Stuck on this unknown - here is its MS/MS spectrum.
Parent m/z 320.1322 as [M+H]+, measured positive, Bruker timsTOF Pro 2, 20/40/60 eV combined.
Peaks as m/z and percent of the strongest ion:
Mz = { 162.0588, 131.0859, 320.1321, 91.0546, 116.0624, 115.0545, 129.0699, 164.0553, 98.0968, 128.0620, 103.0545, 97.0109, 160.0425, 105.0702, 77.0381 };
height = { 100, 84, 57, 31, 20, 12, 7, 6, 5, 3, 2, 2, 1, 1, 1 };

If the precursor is [M+H]+, then M = 320.1322 - 1.0073 = 319.1249 Da.
Of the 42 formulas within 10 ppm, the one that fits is C17H21NO3S (+2.2 ppm, RDBE 8).
Explaining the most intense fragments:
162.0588 C6H12NO2S+, loss of C11H10O
131.0859 C10H11+, loss of C7H11NO3S
129.0699 C10H9+, loss of C7H13NO3S
128.0620 C10H8+, loss of C7H14NO3S
116.0624 C9H8+, loss of C8H14NO3S
115.0545 C9H7+, loss of C8H15NO3S
98.0968 C6H12N+, loss of C11H10O3S
91.0546 C7H7+, loss of C10H15NO3S; benzyl/tropylium
Each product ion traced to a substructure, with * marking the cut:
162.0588 *N1CC2CS(=O)(=O)CC2C1
131.0859 *Cc1cccc(C2CC2)c1
129.0699 *Cc1cccc(C2CC2)c1
116.0624 *c1cccc(C2CC2)c1
Best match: O=C(Cc1cccc(C2CC2)c1)N1CC2CS(=O)(=O)CC2C1 [C17H21NO3S]
